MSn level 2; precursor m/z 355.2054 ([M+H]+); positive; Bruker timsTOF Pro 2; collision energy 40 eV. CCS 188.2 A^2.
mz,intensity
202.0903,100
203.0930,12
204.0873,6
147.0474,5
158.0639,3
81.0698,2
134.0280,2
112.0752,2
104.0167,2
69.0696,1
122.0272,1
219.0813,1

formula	C18H30N2O3S
groups	amide, tertiary amine
smiles	C1CN(CC(=O)N(C2CC2)C(C)C2CC2)CCS(=O)(=O)C12CCC2
name	N-cyclopropyl-N-(1-cyclopropylethyl)-2-{5,5-dioxo-5lambda6-thia-8-azaspiro[3.6]decan-8-yl}acetamide
